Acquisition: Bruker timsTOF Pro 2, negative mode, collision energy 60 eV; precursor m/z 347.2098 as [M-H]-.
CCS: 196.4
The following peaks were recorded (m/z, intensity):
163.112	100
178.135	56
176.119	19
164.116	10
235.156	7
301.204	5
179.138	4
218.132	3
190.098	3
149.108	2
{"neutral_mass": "348.2161", "precursor_ion": "C18H27N4O3-", "formula": "C18H28N4O3", "rdbe": "7", "groups": "amide; lactam; alcohol; pyrazole", "name": "N-(3-cyclohexyl-1-methyl-1H-pyrazol-5-yl)-2-(3-hydroxy-2-oxoazepan-1-yl)acetamide", "smiles": "Cn1nc(C2CCCCC2)cc1NC(=O)CN1CCCCC(O)C1=O"}
